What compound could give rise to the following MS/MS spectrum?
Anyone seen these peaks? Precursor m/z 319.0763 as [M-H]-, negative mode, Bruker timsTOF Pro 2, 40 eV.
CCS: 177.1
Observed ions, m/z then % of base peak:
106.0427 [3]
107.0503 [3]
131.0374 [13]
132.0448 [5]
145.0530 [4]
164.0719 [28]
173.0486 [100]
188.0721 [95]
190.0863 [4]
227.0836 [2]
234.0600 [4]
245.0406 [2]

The [M-H]- assignment implies a neutral mass of 319.0763 + 1.0073 = 320.0836 Da.
Candidate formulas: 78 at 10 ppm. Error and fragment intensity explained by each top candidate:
C14H14FN4O2P -0.8 ppm, 100%
C15H16N2O4S +1.6 ppm, 100%
C12H17FN2O5S -2.0 ppm, 100%
Tie-break: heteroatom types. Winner C15H16N2O4S (+1.6 ppm, RDBE 9); runner-up C14H14FN4O2P needs more element kinds.
Fragment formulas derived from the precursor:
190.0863 C11H12NO2-, loss of C4H3NO2S
164.0719 C9H10NO2-, loss of C6H5NO2S
145.0530 C9H7NO-, loss of C6H8NO3S
132.0448 C8H6NO-, loss of C7H9NO3S
131.0374 C8H5NO-, loss of C7H10NO3S
The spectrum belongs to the C15H16N2O4S compound COc1cc(C(=O)NCCc2nc(C(=O)O)cs2)ccc1C.
